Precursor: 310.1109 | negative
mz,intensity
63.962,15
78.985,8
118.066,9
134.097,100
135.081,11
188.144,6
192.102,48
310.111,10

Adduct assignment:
[M-H]-
Q: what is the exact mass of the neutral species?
311.1191
Predicted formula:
C15H21NO4S
The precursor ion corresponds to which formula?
C15H20NO4S-
Structure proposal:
CC(C)c1ccc(OCC(=O)NC2CCS(=O)(=O)C2)cc1
Which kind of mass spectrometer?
Orbitrap ID-X, MSn scans merged into one pseudo-MS2
CE:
NCE 20/30/40/60 merged
